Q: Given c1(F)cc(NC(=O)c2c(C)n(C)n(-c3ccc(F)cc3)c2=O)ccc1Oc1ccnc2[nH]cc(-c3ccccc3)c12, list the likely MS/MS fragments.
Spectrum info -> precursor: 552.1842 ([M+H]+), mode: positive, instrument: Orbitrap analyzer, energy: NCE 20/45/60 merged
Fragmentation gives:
- intense [above 30% of base peak]: 251.0832
- moderate [5-30%]: 194.0841, 552.1851, 233.0727, 320.1204, 56.0493, 193.0762, 124.0556, 319.1127, 165.0824, 299.1066
- faint [below 5%]: 209.0714, 126.0347, 346.1001, 148.0558
